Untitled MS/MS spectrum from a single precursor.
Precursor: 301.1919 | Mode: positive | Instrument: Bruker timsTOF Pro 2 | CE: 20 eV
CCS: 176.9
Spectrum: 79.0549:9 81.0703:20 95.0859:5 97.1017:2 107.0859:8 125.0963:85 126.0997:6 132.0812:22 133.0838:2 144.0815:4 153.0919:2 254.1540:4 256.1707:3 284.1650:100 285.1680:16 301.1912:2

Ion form [M+H]+; neutral M computed as 301.1919 - 1.0073 = 300.1846.
Within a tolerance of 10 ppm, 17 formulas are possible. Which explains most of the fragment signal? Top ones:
C11H24N8S +0.5 ppm, 58%
C15H25FN2O3 -1.0 ppm, 81%
C18H24N2O2 +2.8 ppm, 92%
C13H25ClN6 +5.7 ppm, 50%
C11H21FN8O +8.0 ppm, 90%
Discriminating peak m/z 153.0919: C18H24N2O2 explains as C9H13O2+; C11H21FN8O has no candidate.
Fragment-based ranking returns C18H24N2O2; error = +2.8 ppm, RDBE = 8.
Taking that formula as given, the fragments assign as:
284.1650 C18H22NO2+, loss of ammonia (H3N)
254.1540 C17H20NO+, loss of CH5NO
144.0815 C10H10N+, loss of C8H15NO2
132.0812 C9H10N+, loss of C9H15NO2
125.0963 C8H13O+, loss of C10H12N2O
107.0859 C8H11+, loss of C10H14N2O2
95.0859 C7H11+, loss of C11H14N2O2
81.0703 C6H9+, loss of C12H16N2O2
79.0549 C6H7+, loss of C12H18N2O2
Fragment-to-structure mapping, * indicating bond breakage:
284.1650 *C1c2ccccc2CC1NC(=O)C1(C2CC2)CCOCC1
132.0812 *C1Cc2ccccc2C1N
125.0963 *C1(C2CC2)CCOCC1
79.0549 *c1ccccc1*
Taken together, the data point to NC1c2ccccc2CC1NC(=O)C1(C2CC2)CCOCC1 (C18H24N2O2).
